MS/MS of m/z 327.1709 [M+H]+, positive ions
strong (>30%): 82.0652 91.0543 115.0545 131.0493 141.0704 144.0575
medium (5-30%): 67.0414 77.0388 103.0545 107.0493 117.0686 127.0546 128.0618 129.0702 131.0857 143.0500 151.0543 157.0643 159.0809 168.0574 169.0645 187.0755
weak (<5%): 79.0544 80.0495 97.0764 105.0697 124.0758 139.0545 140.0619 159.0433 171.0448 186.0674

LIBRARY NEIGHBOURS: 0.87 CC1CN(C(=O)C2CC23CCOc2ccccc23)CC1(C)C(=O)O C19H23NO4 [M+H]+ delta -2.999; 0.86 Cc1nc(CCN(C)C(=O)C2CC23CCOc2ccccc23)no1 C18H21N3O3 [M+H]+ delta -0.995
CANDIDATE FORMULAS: C10H24FN6O3P (+1.4 ppm), C19H22N2O3 (+1.8 ppm), C15H28ClFO4 (-7.3 ppm); 38 CHNOPSFCl formulas within 10 ppm
FORMULA: C19H22N2O3
FRAGMENTS: 169.0645 C12H9O+, 144.0575 C10H8O+, 141.0704 C11H9+, 131.0857 C10H11+, 131.0493 C9H7O+, 115.0545 C9H7+, 91.0543 C7H7+, 82.0652 C5H8N+
DIAGNOSTIC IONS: 77.0388 = phenyl
SMILES: Cc1noc(C)c1CCNC(=O)C1CC12CCOc1ccccc12
INSTRUMENT: Bruker timsTOF Pro 2
COLLISION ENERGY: 60 eV
CCS: 164.7
